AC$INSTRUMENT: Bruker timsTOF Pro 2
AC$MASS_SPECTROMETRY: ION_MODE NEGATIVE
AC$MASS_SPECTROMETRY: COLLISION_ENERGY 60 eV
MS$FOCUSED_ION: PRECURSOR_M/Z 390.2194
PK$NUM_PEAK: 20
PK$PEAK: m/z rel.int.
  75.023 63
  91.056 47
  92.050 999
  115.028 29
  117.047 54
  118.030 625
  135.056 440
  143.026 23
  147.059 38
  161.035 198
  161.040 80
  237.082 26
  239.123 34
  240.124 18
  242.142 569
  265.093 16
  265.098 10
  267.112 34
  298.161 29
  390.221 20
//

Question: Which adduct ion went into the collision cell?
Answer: [M-H]-
Question: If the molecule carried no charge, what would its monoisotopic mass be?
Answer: 391.2260
Question: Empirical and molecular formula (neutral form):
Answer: C24H29N3O2
Question: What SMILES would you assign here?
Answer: O=C(NCCc1ccccc1)c1ccc(NC(=O)N2CCCC3(CC2)CC3)cc1
Question: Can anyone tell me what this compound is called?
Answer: N-{4-[(2-phenylethyl)carbamoyl]phenyl}-6-azaspiro[2.6]nonane-6-carboxamide
